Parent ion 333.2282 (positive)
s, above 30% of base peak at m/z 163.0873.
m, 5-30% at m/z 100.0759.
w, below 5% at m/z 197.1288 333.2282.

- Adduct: [M+H]+
- Which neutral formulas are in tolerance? C18H28N4O2 (-0.9 ppm), C11H25FN10O (+3.7 ppm), C15H29FN4O3 (-4.4 ppm), C17H33ClN2O2 (-6.4 ppm), C14H24N10 (+7.2 ppm); 13 CHNOPSFCl formulas within 10 ppm
- Elemental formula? C18H28N4O2
- Precursor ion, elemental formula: C18H29N4O2+
- Write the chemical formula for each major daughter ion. 197.1288 C10H17N2O2+, 163.0873 C9H11N2O+, 100.0759 C5H10NO+
- Informative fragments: 100.0759 = methylene-morpholinium
- Please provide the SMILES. Cn1nc2c(c1C(=O)N1CCC(CN3CCOCC3)C1)CCCC2
- MS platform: Bruker timsTOF Pro 2
- Energy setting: 40 eV
- Collision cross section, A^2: 189.5
